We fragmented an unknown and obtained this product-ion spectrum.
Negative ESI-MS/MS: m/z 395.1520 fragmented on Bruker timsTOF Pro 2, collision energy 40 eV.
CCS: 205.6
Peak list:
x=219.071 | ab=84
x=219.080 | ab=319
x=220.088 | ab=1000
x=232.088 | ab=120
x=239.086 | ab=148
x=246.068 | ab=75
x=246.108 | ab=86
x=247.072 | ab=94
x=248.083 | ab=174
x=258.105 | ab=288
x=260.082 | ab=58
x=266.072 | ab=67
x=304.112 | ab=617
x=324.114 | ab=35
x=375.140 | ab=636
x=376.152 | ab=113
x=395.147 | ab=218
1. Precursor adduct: [M-H]-
2. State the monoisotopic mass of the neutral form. 396.1598
3. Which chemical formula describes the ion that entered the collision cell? C21H20FN4O3-
4. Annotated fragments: 376.152 C21H20N4O3-, 375.140 C21H19N4O3-, 260.082 C16H10N3O-
5. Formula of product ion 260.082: C16H10N3O-
6. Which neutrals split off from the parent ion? FH (hydrogen fluoride) to 375.140
7. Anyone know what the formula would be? C21H21FN4O3
8. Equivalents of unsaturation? 13
9. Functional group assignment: amide; benzene ring; imidazole; aryl fluoride
10. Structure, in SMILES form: CC(=O)N1CC(OCC(=O)Nc2ccc3[nH]c(Cc4ccccc4F)nc3c2)C1
